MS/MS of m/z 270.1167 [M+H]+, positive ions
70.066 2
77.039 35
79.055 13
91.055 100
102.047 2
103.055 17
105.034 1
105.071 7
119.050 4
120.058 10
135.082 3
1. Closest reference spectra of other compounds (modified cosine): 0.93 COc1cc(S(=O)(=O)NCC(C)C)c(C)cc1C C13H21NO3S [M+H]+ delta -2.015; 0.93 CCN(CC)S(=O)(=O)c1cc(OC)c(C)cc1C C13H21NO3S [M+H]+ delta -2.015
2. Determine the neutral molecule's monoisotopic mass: 269.1086
3. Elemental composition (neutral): C13H19NO3S
4. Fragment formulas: 120.058 C8H8O+; 105.071 C8H9+; 103.055 C8H7+; 91.055 C7H7+; 77.039 C6H5+
5. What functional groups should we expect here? methoxy, sulfonamide, benzene ring, pyrrolidine
6. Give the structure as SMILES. COc1cc(S(=O)(=O)N2CCCC2)c(C)cc1C
7. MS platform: Bruker timsTOF Pro 2
8. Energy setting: 60 eV
